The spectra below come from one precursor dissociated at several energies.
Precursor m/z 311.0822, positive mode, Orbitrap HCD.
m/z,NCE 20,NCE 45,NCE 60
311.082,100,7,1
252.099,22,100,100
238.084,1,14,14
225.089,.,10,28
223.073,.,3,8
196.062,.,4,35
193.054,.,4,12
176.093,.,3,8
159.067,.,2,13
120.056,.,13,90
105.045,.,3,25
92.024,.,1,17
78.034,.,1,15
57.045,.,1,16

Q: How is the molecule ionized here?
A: [M+H]+
Q: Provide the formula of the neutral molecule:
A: C13H10N8S
Q: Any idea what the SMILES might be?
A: c1cnccc1-c1nnc(Sc2ncc(C#N)c(N)n2)n1C
Q: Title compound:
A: 4-amino-2-{[4-methyl-5-(4-pyridinyl)-4H-1,2,4-triazol-3-yl]sulfanyl}-5-pyrimidinecarbonitrile
